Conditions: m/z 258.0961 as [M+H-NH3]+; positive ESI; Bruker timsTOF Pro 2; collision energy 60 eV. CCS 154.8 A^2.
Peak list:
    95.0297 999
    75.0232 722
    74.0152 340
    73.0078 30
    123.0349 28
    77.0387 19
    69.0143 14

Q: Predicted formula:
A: C12H19FN2O2S
Q: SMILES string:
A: CCC(N)(CC)CNS(=O)(=O)c1cccc(F)c1
